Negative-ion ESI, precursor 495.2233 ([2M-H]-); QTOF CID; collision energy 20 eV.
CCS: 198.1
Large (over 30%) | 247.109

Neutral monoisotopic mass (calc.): 248.1161
State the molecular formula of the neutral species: C13H16N2O3
